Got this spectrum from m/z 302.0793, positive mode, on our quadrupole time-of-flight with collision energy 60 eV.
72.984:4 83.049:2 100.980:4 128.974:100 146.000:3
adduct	[M+H]+
candidate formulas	C12H16FN3OS2 (+0.5 ppm), C13H16ClNO5 (+1.1 ppm), C20H9F2N (+5.7 ppm), C8H16FN3O6S (-7.8 ppm), C12H13F2N3O2S (+7.9 ppm); 50 CHNOPSFCl formulas within 10 ppm
formula	C13H16ClNO5
fragments	128.974 C5H2ClO2+; 100.980 C4H2ClO+; 72.984 C3H2Cl+
smiles	O=C(O)CCN(C(=O)c1ccc(Cl)o1)C1CCOCC1
